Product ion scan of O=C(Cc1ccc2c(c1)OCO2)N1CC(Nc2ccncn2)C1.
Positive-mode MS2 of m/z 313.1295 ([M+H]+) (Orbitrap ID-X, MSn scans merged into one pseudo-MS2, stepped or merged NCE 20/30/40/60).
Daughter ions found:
• 134.0712 100 <C7H8N3+>
• 313.1294 44 <C16H17N4O3+>
• 107.0602 18 <C6H7N2+>
• 80.0493 18 <C5H6N+>
• 151.0978 15 <C7H11N4+>
• 53.0385 14
• 135.0439 13 <C8H7O2+>
• 96.0555 10 <C4H6N3+>
• 56.0494 8 <C3H6N+>
• 108.0554 8 <C5H6N3+>
• 52.0181 8 <C3H2N+>
• 79.0289 7 <C4H3N2+>
• 80.0368 5 <C4H4N2+>
• 122.0711 5 <C6H8N3+>
• 95.0600 5 <C5H7N2+>
• 106.0398 4 <C5H4N3+>
• 51.0229 4
• 54.0337 3 <C3H4N+>
• 81.0445 3 <C4H5N2+>
• 152.0818 3
